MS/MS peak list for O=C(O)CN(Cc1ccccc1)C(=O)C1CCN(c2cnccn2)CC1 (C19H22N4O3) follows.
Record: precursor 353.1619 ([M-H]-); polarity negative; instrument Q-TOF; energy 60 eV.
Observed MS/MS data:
≤ 5 % at m/z 77.0397 [C6H5-] 164.0719 [C9H10NO2-] 184.0759 [C12H10NO-] 185.0841 [C10H9N4-].
5–30 % at m/z 91.0551 [C7H7-] 93.0454 [C5H5N2-] 120.0565 [C6H6N3-] 129.0704 131.0370 146.0613 [C9H8NO-] 170.0606 [C11H8NO-] 171.0685.
> 30 % at m/z 94.0411 [C4H4N3-].
CCS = 194.0
